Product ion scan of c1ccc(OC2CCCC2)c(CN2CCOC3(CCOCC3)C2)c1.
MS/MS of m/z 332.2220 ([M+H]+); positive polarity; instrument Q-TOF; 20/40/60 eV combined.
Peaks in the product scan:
[m/z 77.0393 intensidad 14; m/z 79.0550 intensidad 8; m/z 107.0499 intensidad 100; m/z 175.1123 intensidad 20; m/z 332.2229 intensidad 36]
Ion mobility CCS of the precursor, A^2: 178.6
